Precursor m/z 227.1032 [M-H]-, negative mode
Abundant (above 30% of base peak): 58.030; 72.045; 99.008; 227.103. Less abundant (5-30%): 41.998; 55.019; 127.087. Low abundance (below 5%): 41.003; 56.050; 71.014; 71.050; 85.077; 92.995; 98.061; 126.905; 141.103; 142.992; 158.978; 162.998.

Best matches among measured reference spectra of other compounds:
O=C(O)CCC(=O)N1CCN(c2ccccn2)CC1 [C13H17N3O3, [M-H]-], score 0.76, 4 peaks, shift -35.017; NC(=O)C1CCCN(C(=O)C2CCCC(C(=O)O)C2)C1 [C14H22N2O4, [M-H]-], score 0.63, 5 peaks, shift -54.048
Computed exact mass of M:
228.1110
Deduce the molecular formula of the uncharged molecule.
C10H16N2O4
How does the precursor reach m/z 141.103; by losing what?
C3H2O3
What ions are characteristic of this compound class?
41.998 = cyanate
Proposed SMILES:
CC(=O)N1CCN(C(=O)CCC(=O)O)CC1
Compound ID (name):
4-(4-acetylpiperazin-1-yl)-4-oxobutanoic acid
Which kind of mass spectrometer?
Orbitrap ID-X, MSn scans merged into one pseudo-MS2
Energy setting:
NCE 20/30/40/60 merged
